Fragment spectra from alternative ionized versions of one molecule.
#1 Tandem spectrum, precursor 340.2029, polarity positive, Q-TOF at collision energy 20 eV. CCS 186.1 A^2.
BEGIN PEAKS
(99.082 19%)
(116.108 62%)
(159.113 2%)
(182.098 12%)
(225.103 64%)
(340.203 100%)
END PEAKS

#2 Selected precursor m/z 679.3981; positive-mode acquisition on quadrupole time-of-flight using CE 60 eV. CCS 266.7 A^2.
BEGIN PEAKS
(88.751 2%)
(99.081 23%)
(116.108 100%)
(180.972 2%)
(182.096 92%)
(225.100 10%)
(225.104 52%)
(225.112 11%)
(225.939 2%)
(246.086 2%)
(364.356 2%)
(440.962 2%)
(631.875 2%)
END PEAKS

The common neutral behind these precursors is 339.1956 from 340.2029 as [M+H]+, 339.1954 from 679.3981 as [2M+H]+.
- what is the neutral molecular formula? C20H25N3O2
- Main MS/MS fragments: from the [M+H]+ precursor, 225.103 C14H13N2O+, 182.098 C13H12N+, 116.108 C6H14NO+, 99.082 C6H11O+
- Resolved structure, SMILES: CC(NC(=O)NC(C)C1CCCO1)c1ccc(-c2cccnc2)cc1
